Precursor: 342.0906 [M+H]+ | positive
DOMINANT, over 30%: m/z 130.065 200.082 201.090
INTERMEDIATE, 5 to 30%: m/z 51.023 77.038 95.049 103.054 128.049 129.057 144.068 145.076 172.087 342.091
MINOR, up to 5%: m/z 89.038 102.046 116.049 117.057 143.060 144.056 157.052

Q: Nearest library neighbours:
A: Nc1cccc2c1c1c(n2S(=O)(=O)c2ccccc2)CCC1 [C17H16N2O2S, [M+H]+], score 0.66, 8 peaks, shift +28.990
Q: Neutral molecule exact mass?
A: 341.0834
Q: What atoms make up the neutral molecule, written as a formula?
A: C17H15N3O3S
Q: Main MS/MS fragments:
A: 201.090 C11H11N3O+; 200.082 C11H10N3O+; 77.038 C6H5+
Q: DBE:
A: 12
Q: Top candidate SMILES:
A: n1c(-c2ccccc2NS(=O)(=O)c2ccccc2)ccc(=O)n1C
Q: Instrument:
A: Orbitrap ID-X, MSn scans merged into one pseudo-MS2
Q: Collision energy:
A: NCE 20/30/40/60 merged
